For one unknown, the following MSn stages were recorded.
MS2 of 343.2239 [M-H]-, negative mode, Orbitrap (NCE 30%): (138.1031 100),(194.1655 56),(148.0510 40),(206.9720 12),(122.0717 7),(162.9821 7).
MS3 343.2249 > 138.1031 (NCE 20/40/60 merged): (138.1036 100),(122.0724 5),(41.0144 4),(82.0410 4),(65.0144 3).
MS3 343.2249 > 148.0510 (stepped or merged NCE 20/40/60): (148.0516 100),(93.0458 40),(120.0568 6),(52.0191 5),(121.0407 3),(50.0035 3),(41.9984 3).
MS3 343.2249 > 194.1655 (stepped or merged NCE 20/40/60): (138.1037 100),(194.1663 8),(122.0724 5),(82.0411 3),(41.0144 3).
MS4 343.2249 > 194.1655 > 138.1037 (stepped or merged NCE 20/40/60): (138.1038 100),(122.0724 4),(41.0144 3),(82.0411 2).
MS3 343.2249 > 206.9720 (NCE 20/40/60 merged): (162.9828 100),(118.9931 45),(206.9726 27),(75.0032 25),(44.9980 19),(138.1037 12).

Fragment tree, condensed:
C18H27N6O- -(C11H15N3O)-> C7H12N3-
C18H27N6O- -(C11H21N3)-> C7H6N3O-
C18H27N6O- -(C7H7N3O)-> C11H20N3- -(C4H8)-> C7H12N3-
Formula	C18H28N6O
Smiles	CC(C)(C)c1cc(NC(=O)NCc2ccnc(C)n2)n(C(C)(C)C)n1
